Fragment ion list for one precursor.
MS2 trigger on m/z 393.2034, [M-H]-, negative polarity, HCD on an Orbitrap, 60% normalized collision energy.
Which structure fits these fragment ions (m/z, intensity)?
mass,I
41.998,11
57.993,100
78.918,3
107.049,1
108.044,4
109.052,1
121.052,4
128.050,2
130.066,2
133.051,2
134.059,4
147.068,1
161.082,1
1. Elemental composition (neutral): C21H26N6O2
2. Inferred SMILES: Cn1cc(CNCC2CCN(c3ncc(C(=O)NO)cn3)CC2)c2ccccc21
3. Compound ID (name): Quisinostat
